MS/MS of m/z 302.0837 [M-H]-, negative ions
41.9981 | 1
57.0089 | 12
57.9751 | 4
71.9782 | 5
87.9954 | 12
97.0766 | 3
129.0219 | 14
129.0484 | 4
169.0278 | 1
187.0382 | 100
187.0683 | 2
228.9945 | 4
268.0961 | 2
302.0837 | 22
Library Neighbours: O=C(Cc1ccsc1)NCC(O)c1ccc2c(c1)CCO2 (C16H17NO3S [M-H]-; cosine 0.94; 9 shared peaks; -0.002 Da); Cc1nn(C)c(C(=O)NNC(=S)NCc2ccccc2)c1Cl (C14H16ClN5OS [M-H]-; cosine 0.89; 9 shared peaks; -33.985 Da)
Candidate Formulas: C9H14FN7O2S (-1.3 ppm), C9H22NO6PS (+1.4 ppm), C11H18ClN5OS (-3.6 ppm); 24 CHNOPSFCl formulas within 5 ppm
Formula: C11H18ClN5OS
Smiles: CCCCNC(=S)NNC(=O)c1c(Cl)c(C)nn1C
Instrument: Orbitrap ID-X
Collision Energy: merged NCE 20/30/60
